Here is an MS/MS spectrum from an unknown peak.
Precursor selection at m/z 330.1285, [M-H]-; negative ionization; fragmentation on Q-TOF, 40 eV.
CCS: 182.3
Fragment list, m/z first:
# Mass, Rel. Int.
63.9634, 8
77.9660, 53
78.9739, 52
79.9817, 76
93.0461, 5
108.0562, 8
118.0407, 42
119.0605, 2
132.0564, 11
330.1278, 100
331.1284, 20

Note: [M-H]- assumed; M = 330.1285 + 1.0073 = 331.1358 Da.
Considering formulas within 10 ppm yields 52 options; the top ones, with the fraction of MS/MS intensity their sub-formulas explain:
C17H21N3O2S +1.0 ppm, 93%
C14H22FN3O3S -2.5 ppm, 93%
C15H26NO3PS -4.0 ppm, 93%
C16H26ClNO2S -4.5 ppm, 92%
Parsimony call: C17H21N3O2S (+1.0 ppm, RDBE 9) beats C14H22FN3O3S, which covers the fragments equally but needs more heteroatom kinds.
Main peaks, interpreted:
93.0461 C5H5N2-, loss of C12H15NO2S
79.9817 H2NO2S-, loss of C17H18N2
78.9739 HNO2S-, loss of C17H19N2
77.9660 NO2S-, loss of C17H20N2
63.9634 O2S-, loss of C17H20N3
Fragment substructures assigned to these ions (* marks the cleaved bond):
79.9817 *S(N)(=O)=O
78.9739 *S(N)(=O)=O
77.9660 *S(N)(=O)=O
Identity: 2-[4-(2-methylphenyl)piperidin-1-yl]pyridine-3-sulfonamide, C17H21N3O2S, structure Cc1ccccc1C1CCN(c2ncccc2S(N)(=O)=O)CC1.
